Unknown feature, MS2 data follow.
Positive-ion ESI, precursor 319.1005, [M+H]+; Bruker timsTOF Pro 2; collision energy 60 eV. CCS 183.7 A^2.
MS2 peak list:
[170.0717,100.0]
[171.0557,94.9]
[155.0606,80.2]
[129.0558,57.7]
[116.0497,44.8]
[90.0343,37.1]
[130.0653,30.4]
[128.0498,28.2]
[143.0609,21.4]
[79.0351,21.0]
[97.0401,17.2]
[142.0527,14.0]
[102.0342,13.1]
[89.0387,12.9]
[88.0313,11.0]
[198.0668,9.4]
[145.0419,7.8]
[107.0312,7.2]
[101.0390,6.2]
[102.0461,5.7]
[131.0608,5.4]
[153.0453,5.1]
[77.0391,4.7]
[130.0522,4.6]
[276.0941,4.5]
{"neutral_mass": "318.0928", "formula": "C15H12F2N4O2", "rdbe": "11", "smiles": "FC(F)CCc1nc(-c2ccc(Oc3ncccn3)cc2)no1", "name": "2-{4-[5-(3,3-difluoropropyl)-1,2,4-oxadiazol-3-yl]phenoxy}pyrimidine"}
